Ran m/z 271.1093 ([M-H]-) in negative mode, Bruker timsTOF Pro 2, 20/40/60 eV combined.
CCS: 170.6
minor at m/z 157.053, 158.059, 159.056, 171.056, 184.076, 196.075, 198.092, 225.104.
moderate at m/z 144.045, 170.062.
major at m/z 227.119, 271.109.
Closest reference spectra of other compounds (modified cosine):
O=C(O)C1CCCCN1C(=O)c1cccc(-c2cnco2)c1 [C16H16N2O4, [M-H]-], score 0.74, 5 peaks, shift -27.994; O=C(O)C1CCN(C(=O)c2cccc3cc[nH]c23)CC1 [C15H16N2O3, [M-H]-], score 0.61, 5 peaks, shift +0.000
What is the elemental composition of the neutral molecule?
C15H16N2O3
Which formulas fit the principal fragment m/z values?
227.119 C14H15N2O-; 170.062 C11H8NO-; 144.045 C9H6NO-
Structure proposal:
O=C(O)C1CCN(c2ccc3cccc(O)c3n2)CC1
